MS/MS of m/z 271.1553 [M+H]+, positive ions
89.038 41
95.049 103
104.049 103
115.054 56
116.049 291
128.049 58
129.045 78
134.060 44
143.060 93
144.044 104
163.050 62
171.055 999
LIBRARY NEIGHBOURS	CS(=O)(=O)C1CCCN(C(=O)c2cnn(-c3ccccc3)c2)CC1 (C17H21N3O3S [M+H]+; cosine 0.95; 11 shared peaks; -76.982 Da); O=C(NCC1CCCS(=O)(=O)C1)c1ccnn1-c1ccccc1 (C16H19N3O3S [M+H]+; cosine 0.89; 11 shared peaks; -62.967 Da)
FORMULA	C15H18N4O
GROUPS	amide; secondary amine; benzene ring; piperazine; pyrazole
SMILES	CC1CN(C(=O)c2cnn(-c3ccccc3)c2)CCN1
INSTRUMENT	Orbitrap ID-X
COLLISION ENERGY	NCE 60%
